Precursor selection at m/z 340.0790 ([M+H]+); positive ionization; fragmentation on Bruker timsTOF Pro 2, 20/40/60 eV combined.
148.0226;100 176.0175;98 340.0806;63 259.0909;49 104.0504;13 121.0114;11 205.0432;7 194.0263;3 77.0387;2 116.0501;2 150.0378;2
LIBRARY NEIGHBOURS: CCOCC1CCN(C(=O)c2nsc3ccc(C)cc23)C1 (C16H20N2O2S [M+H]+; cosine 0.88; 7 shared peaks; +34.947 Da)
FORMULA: C14H17N3O3S2
SMILES: Cc1ccc2snc(C(=O)N3CCCC(S(N)(=O)=O)C3)c2c1
